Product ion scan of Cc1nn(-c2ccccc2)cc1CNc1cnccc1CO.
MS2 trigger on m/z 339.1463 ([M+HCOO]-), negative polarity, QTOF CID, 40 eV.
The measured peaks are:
{"peaks": [[93.045,6],[116.051,23],[141.047,5],[157.077,100],[263.128,11],[291.123,3]]}
